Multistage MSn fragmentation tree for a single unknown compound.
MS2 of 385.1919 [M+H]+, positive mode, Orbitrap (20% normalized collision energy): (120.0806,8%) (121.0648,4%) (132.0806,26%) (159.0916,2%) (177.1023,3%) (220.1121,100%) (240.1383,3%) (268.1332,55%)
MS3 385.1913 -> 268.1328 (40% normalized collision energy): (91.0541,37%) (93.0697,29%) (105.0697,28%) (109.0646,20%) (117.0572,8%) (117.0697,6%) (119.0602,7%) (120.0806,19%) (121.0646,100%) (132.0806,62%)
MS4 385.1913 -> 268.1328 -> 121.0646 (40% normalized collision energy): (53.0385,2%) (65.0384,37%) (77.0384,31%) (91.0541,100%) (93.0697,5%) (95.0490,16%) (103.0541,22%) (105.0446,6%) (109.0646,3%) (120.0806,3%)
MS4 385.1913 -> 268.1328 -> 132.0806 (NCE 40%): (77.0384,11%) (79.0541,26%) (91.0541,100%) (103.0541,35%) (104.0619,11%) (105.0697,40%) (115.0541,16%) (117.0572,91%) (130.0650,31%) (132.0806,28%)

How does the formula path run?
C25H25N2O2+ -(C8H7N)-> C17H18NO2+ -(C9H9NO)-> C8H9O+
C25H25N2O2+ -(C8H7N)-> C17H18NO2+ -(C8H8O2)-> C9H10N+
Which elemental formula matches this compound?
C25H24N2O2
Any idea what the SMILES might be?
c1(OCC(=O)NCC(c2ccccc2)c2c[nH]c3ccccc23)cccc(C)c1
Title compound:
N-[2-(1H-indol-3-yl)-2-phenylethyl]-2-(3-methylphenoxy)acetamide
